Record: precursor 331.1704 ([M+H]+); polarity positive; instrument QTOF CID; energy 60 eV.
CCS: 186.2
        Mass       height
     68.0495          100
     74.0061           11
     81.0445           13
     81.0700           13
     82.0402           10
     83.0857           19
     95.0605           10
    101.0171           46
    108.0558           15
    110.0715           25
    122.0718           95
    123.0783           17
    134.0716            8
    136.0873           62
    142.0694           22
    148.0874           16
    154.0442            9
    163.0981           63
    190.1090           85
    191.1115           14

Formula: C16H22N6S
Name: 3-cyclohexyl-5-{3-cyclopropyl-5H,6H,7H,8H-[1,2,4]triazolo[4,3-a]pyrazin-7-yl}-1,2,4-thiadiazole
Smiles: C1CCC(c2nsc(N3CCn4c(nnc4C4CC4)C3)n2)CC1
